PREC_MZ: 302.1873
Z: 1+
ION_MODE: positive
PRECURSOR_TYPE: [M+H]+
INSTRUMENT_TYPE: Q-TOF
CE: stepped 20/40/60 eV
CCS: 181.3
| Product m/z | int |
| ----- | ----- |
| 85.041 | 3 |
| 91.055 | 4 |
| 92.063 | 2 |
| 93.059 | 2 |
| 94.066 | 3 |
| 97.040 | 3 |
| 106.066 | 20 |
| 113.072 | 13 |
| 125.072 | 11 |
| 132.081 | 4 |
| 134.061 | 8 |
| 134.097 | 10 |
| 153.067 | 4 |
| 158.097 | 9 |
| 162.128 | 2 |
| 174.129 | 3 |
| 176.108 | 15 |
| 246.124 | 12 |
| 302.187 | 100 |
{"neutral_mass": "301.1790", "precursor_ion": "C17H24N3O2+", "fragments": "176.108 C11H14NO+; 113.072 C5H9N2O+; 106.066 C7H8N+", "formula": "C17H23N3O2", "rdbe": "8", "groups": "amide; benzene ring; pyrazole", "smiles": "c1ccc(C(C)(C)C)c(NC(=O)COc2cnn(CC)c2)c1"}
